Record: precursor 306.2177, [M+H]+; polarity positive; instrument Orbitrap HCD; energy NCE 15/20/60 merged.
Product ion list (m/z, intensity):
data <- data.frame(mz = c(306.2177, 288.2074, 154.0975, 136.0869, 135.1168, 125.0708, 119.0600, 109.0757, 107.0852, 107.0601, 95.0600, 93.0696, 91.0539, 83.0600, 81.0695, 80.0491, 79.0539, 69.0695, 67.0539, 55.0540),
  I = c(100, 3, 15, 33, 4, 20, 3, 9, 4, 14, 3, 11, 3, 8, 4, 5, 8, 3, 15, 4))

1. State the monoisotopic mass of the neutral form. 305.2103
2. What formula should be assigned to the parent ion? C17H28N3O2+
3. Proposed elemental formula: C17H27N3O2
4. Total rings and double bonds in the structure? 6
5. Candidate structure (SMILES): Cn1nccc1C1(O)CN(C(=O)CCCC2CCCCC2)C1
